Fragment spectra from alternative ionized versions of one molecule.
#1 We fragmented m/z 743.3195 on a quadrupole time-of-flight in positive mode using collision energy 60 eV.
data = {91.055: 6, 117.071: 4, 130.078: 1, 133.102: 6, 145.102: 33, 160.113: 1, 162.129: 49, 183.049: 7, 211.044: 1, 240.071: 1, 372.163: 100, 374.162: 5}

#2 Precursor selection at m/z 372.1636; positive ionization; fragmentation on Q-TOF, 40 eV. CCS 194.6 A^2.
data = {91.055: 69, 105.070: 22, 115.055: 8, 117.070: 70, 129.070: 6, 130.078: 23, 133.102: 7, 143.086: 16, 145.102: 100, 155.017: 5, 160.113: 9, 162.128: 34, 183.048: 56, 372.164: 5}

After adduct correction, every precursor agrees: 371.1561 from 743.3195 as [2M+H]+, 371.1563 from 372.1636 as [M+H]+.
FORMULA: C21H25NO3S
FRAGMENTS: from the [2M+H]+ precursor, 372.163 C21H26NO3S+; 183.049 C9H11O2S+; 162.129 C11H16N+; 145.102 C11H13+; 133.102 C10H13+
SMILES: CCC1Cc2ccccc2CN1C(=O)Cc1cccc(S(=O)(=O)CC)c1
